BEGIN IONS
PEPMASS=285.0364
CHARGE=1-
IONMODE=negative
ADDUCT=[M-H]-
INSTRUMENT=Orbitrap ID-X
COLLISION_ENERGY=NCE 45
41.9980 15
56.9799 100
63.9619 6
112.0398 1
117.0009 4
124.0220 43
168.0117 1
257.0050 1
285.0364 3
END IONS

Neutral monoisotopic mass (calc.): 286.0446. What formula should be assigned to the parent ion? C11H13N2O3S2-. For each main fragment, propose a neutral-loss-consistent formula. 124.0220 C6H6NS-, 117.0009 C4H5O2S-, 63.9619 O2S-, 56.9799 C2HS-, 41.9980 CNO-. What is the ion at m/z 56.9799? C2HS-. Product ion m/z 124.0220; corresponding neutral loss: C5H7NO3S. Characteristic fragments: 41.9980 = cyanate. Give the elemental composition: C11H14N2O3S2. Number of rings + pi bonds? 6. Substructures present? amide; sulfonamide; thiazole. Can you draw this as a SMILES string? O=C(NS(=O)(=O)C1CCC1)c1cnc(C2CC2)s1.
